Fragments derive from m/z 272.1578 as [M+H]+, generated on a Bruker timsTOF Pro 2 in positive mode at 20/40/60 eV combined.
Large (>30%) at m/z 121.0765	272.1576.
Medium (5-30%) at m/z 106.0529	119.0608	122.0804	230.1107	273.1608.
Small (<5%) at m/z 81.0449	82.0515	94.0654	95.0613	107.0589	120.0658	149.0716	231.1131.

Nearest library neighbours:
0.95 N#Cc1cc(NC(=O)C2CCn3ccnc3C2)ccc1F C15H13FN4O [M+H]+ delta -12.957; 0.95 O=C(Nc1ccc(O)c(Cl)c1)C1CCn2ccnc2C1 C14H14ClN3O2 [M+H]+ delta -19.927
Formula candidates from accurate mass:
C11H24F2NO2P (-2.8 ppm), C13H19F2N3O (+3.3 ppm), C16H18FN3 (+7.6 ppm), C6H16F3N9 (+9.0 ppm), C8H22FN5O2S (+10.0 ppm); 13 CHNOPSFCl formulas within 10 ppm
What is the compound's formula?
C13H19F2N3O
Major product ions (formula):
230.1107 C10H14F2N3O+; 121.0765 C7H9N2+; 119.0608 C7H7N2+; 106.0529 C6H6N2+; 81.0449 C4H5N2+
Structural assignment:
CC(C)N(CC(F)F)C(=O)C1CCn2ccnc2C1
